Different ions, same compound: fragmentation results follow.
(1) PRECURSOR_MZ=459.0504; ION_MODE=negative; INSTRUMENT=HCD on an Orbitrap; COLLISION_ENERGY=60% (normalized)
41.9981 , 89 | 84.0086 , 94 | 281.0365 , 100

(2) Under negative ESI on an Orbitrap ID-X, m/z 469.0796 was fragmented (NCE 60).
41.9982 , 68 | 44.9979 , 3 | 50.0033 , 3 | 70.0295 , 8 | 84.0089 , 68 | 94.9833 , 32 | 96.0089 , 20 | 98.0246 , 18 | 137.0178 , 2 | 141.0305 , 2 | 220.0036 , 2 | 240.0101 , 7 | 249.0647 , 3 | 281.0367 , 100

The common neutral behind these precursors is 424.0810 from 459.0504 as [M+Cl]-; 424.0814 from 469.0796 as [M+HCOO]-.
1. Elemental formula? C18H15F3N4O3S
2. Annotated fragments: from the [M+Cl]- precursor, 281.0365 C13H8F3N2S-, 84.0086 C3H2NO2-, 41.9981 CNO-
3. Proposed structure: Cc1nn(-c2cccc(C(F)(F)F)c2)c2sc(C(=O)NCC3CNC(=O)O3)cc12
